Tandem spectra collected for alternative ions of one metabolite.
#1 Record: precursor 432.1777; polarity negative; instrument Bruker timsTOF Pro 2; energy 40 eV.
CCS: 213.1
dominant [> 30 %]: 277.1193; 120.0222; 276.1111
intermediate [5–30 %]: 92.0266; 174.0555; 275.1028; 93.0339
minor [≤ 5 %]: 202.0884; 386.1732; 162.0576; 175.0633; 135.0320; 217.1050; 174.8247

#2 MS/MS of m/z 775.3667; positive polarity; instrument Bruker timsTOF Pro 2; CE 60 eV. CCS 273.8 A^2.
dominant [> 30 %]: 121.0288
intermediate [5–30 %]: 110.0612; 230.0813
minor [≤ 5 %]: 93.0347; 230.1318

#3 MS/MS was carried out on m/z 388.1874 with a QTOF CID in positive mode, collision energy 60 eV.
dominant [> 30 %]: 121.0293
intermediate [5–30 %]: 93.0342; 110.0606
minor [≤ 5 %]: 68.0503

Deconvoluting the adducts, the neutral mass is 387.1795 from 432.1777 as [M+HCOO]-; 387.1797 from 775.3667 as [2M+H]+; 387.1801 from 388.1874 as [M+H]+.
Q: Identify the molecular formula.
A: C20H25N3O5
Q: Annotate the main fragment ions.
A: from the [2M+H]+ precursor, 230.0813 C13H12NO3+; 121.0288 C7H5O2+; 110.0612 C6H8NO+; 93.0347 C6H5O+
Q: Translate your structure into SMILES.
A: c1cc(OCc2c(C)noc2C)ccc1C(=O)NC1CCN(C(=O)OC)CC1
